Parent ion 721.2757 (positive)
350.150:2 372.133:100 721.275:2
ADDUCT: [2M+Na]+
NEUTRAL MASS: 349.1426
FORMULA: C20H19N3O3
RDBE: 13
INSTRUMENT: Bruker timsTOF Pro 2
COLLISION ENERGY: 20/40/60 eV combined
CCS: 269.9
